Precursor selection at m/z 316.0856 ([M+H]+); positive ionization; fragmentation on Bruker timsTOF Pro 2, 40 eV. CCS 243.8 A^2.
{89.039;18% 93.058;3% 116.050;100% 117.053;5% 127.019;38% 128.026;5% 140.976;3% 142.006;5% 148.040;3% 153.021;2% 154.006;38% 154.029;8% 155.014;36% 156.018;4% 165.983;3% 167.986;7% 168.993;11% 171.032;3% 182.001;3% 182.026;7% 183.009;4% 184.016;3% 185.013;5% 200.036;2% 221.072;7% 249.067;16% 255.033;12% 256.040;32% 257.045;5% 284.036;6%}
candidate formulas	C9H14ClN9S (+0.6 ppm), C16H14ClN3O2 (+2.8 ppm), C8H15F2N5O4S (-9.4 ppm); 54 CHNOPSFCl formulas within 10 ppm
formula	C16H14ClN3O2
smiles	COc1c(NCc2cccc(C#N)c2)cc(Cl)cc1C(N)=O
name	5-chloro-3-{[(3-cyanophenyl)methyl]amino}-2-methoxybenzamide
